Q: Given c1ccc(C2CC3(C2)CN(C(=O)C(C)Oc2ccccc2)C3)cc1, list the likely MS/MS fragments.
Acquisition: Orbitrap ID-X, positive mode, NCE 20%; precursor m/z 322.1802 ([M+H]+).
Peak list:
Major, >30%: 322.1795 [C21H24NO2+], 121.0646 [C8H9O+], 157.1010 [C12H13+], 129.0697 [C10H9+], 200.1432 [C14H18N+] | Moderate, 5-30%: 229.1461 [C15H19NO+], 174.1276 [C12H16N+], 91.0541 [C7H7+], 56.0494 [C3H6N+], 228.1383 [C15H18NO+] | Minor, <5%: 115.0541 [C9H7+], 155.0852 [C12H11+], 79.0540 [C6H7+], 150.0910 [C9H12NO+]
